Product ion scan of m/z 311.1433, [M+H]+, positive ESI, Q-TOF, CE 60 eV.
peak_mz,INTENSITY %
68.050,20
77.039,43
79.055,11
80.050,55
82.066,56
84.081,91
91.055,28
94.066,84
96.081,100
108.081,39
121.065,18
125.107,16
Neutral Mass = 310.1351
Formula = C15H22N2O3S
Rdbe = 6
Groups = secondary amine, sulfonamide, benzene ring, piperidine, pyrrolidine
Smiles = CCOc1cccc(S(=O)(=O)N2CCCC3CNCC32)c1
